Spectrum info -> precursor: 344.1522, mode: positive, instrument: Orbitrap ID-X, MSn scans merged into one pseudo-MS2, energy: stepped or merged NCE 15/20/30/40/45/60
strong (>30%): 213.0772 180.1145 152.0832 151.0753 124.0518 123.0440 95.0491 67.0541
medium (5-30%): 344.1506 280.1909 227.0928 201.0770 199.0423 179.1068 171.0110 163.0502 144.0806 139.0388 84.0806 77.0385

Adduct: [M+H]+
Formula: C16H25NO5S
Precursor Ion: C16H26NO5S+
Fragments: 180.1145 C11H16O2+, 152.0832 C9H12O2+, 151.0753 C9H11O2+, 84.0806 C5H10N+, 67.0541 C5H7+
Diagnostic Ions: 77.0385 = phenyl
Groups: sulfonamide, benzene ring
Smiles: CCOc1cc(S(=O)(=O)NCC2CCCO2)c(OCC)cc1C
Name: 2,5-diethoxy-4-methyl-N-[(oxolan-2-yl)methyl]benzene-1-sulfonamide
